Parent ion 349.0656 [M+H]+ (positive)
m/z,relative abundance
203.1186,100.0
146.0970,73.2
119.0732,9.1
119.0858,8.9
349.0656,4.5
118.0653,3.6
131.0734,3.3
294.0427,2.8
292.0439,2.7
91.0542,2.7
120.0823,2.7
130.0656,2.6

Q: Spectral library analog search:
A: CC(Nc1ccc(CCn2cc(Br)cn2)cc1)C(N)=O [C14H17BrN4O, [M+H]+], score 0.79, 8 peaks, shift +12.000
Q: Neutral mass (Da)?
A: 348.0586
Q: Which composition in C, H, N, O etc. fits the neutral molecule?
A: C15H17BrN4O
Q: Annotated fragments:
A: 203.1186 C12H15N2O+, 146.0970 C10H12N+, 119.0732 C8H9N+
Q: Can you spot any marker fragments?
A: 91.0542 = benzyl/tropylium
Q: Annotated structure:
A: C1CNC(=O)C1Nc1ccc(CCn2cc(Br)cn2)cc1
Q: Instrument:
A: Bruker timsTOF Pro 2
Q: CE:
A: 20/40/60 eV combined
Q: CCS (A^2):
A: 167.7
